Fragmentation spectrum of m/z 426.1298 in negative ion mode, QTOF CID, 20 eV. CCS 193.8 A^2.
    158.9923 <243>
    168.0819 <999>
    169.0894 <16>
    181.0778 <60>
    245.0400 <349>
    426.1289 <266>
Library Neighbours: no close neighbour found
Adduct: [M-H]-
Neutral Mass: 427.1366
Formula: C22H22FN3O3S
Fragments: 245.0400 C9H10FN2O3S-; 168.0819 C12H10N-; 158.9923 C6H4FO2S-
Groups: amide, sulfonamide, benzene ring, indole, aryl fluoride
Smiles: CN(CC(=O)N1CC=C(c2c[nH]c3ccccc23)CC1)S(=O)(=O)c1ccc(F)cc1
